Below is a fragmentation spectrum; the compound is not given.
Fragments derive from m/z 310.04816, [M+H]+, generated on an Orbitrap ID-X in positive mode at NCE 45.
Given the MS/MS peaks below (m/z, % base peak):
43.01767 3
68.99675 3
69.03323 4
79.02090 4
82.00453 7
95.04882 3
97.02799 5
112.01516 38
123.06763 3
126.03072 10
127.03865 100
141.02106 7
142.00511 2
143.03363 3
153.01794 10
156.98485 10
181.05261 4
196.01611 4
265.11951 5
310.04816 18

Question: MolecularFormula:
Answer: C14H12ClNO5
Question: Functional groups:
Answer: amide; methoxy; benzene ring; aryl chloride
Question: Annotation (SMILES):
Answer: COc1ccc(NC(=O)c2cc(=O)c(OC)co2)cc1Cl
